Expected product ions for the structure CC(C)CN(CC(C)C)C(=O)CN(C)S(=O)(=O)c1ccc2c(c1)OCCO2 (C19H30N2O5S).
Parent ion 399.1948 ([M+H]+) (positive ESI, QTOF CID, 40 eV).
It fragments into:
- over 30%: 135.045, 199.007
- 5 to 30%: 107.013, 151.040, 201.004, 242.049
- up to 5%: 163.051
